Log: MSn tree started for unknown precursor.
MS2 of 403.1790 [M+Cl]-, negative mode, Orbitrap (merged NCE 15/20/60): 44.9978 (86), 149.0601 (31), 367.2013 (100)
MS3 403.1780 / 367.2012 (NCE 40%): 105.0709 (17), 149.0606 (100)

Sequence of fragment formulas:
C22H28ClN2O3-, minus ClH gives C22H27N2O3-
formula: C22H28N2O3
smiles: COc1cccc(C(=O)NN(C(=O)c2cc(C)cc(C)c2)C(C)(C)C)c1C
name: Methoxyfenozide
